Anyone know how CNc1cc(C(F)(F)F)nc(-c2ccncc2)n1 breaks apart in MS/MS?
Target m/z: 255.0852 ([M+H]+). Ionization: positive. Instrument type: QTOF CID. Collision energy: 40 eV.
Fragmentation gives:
large (> 30 %): m/z 255.086	213.052	151.049
medium (5–30 %): m/z 105.046	226.060	240.063	104.032	134.022	131.061	131.043	194.053
small (≤ 5 %): m/z 253.070	228.075	208.069	81.045	172.038
